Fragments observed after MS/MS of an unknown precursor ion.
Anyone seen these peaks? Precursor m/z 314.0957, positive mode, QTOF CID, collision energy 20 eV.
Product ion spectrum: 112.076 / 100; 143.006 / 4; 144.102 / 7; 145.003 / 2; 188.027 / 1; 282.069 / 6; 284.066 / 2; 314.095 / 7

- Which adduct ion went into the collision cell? [M+H]+
- Predicted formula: C15H17ClFNO3
- Structure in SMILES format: COC(=O)C1CCC(NC(=O)Cc2c(F)cccc2Cl)C1
